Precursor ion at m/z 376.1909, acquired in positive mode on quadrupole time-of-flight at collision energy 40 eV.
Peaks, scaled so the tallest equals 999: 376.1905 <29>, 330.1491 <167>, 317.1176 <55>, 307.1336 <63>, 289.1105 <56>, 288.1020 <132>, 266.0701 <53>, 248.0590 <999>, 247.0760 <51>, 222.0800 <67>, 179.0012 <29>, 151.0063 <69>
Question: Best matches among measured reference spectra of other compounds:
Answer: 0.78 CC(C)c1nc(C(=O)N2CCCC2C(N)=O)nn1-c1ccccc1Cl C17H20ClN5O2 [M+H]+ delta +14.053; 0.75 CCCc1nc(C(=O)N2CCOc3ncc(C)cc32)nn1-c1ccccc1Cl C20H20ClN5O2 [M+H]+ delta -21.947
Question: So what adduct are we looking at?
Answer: [M+H]+
Question: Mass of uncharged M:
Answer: 375.1826
Question: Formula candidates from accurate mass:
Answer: C13H30FN3O6S (-0.8 ppm), C19H26ClN5O (+2.8 ppm), C12H28F2N5O4P (-2.9 ppm), C16H29F4NO2S (-5.0 ppm), C20H21N7O (+7.6 ppm); 65 CHNOPSFCl formulas within 10 ppm
Question: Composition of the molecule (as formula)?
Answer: C19H26ClN5O
Question: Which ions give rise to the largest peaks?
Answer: 330.1491 C17H21ClN5+, 288.1020 C14H15ClN5+, 248.0590 C12H11ClN3O+
Question: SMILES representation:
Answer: c1(C(C)C)nc(C(=O)N(CCC)C2CCNC2)nn1-c1ccccc1Cl
Question: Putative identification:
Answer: 1-(2-chlorophenyl)-5-(propan-2-yl)-N-propyl-N-(pyrrolidin-3-yl)-1H-1,2,4-triazole-3-carboxamide
